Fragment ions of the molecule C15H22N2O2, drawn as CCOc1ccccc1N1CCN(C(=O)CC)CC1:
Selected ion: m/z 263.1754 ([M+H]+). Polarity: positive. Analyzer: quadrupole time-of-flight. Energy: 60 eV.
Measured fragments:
Tall (>30%): 91.055	120.045	136.076
Medium (5-30%): 77.040	80.051	92.052	93.035	93.058	106.066	107.050	108.081	109.053	117.058	118.066	134.061	135.068
Collision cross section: 163.4
